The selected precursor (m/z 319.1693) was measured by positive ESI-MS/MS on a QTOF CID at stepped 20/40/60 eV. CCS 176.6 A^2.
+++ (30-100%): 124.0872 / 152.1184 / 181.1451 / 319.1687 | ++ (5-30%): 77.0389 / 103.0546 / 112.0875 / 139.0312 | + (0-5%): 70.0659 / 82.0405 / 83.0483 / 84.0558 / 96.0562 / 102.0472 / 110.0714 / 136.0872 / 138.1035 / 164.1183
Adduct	[M+H]+
Candidate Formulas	C17H23ClN4 (+2.8 ppm), C19H23FO3 (-3.5 ppm), C15H27FN2S2 (+6.5 ppm), C14H27ClN4S (-7.8 ppm); 33 CHNOPSFCl formulas within 10 ppm
Formula	C17H23ClN4
Precursor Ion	C17H24ClN4+
Fragments	181.1451 C9H17N4+; 152.1184 C8H14N3+; 124.0872 C6H10N3+
Diagnostic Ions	77.0389 = phenyl
Groups	tertiary amine, benzene ring, piperidine, aryl chloride
Smiles	CCn1cnnc1C1CCCN(C(C)c2cccc(Cl)c2)C1
